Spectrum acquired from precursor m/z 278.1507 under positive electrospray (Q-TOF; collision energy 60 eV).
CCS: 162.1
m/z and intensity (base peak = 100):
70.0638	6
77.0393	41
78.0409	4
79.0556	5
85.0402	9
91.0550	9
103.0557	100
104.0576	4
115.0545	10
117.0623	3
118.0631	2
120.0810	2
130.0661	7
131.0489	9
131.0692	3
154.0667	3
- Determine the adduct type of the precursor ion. [M+H]+
- Formula: C14H19N3O3
- Translate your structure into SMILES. NC(=O)N1CCC(NC(=O)C(O)Cc2ccccc2)C1
- Putative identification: 3-[(2S)-2-hydroxy-3-phenylpropanamido]pyrrolidine-1-carboxamide
